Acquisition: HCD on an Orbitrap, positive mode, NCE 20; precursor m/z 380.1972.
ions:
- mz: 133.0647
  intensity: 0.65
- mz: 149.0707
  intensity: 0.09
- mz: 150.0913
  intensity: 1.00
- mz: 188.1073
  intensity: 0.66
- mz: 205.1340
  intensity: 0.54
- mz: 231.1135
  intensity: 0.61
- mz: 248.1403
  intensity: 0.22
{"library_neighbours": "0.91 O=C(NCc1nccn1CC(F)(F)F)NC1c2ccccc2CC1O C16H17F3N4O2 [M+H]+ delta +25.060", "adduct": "[M+H]+", "formula": "C22H25N3O3", "precursor_ion": "C22H26N3O3+", "fragments": "188.1073 C12H14NO+, 150.0913 C9H12NO+, 133.0647 C9H9O+", "name": "N-[3-({[(2-hydroxy-2,3-dihydro-1H-inden-1-yl)carbamoyl]amino}methyl)phenyl]cyclobutanecarboxamide", "smiles": "O=C(NCc1cccc(NC(=O)C2CCC2)c1)NC1c2ccccc2CC1O"}
